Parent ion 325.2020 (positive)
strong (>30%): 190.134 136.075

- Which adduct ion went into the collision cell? [M+H]+
- Calculate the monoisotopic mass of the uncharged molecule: 324.1950
- Determine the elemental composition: C19H24N4O
- Precursor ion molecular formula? C19H25N4O+
- Which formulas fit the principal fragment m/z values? 190.134 C11H16N3+; 136.075 C8H10NO+
- Tentative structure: CC(C)c1[nH]ccc1C(=O)N1Cc2ncccc2N2CCCC2C1
- Which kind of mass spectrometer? Orbitrap ID-X
- Energy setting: NCE 30%
